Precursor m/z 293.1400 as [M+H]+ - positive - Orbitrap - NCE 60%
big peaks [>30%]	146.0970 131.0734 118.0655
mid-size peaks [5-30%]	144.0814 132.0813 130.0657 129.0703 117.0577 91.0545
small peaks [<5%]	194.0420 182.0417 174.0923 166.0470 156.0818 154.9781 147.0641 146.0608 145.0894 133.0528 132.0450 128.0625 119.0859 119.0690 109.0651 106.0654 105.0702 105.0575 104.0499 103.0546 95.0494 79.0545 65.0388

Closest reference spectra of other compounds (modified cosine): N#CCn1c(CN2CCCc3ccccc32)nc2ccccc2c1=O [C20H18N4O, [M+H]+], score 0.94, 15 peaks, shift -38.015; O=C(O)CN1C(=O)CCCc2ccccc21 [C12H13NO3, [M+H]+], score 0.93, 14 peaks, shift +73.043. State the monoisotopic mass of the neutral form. 292.1324. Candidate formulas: C17H16N4O (+1.1 ppm), C9H17F5N4O (+1.6 ppm), C17H24S2 (+2.7 ppm), C6H19ClF2N8O (-3.8 ppm), C15H21N2O2P (-4.6 ppm); 11 CHNOPSFCl formulas within 5 ppm. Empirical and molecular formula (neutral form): C17H16N4O. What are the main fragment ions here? 146.0970 C10H12N+; 131.0734 C9H9N+; 130.0657 C9H8N+; 118.0655 C8H8N+; 117.0577 C8H7N+. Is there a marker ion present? 91.0545 = benzyl/tropylium. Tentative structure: c12ccccc1nnn2CC(=O)N1c2ccccc2CC1C.
